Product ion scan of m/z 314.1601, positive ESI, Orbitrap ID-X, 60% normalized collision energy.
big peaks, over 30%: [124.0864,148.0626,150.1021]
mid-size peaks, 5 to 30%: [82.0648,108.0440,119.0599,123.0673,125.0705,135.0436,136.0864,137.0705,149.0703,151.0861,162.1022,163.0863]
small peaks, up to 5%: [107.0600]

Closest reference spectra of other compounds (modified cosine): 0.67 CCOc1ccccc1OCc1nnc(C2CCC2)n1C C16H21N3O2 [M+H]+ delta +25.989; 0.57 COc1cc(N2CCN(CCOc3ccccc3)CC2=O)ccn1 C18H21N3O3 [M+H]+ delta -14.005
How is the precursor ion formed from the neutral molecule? [M+H]+
Formula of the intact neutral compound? C16H19N5O2
Fragment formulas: 163.0863 C9H11N2O+, 151.0861 C8H11N2O+, 150.1021 C8H12N3+, 137.0705 C7H9N2O+, 136.0864 C7H10N3+, 125.0705 C6H9N2O+, 124.0864 C6H10N3+, 108.0440 C6H6NO+
Functional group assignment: lactam; methoxy; pyridine; piperazine; pyrimidine
Please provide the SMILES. COc1cc(N2CCN(c3nc(C)cc(C)n3)CC2=O)ccn1
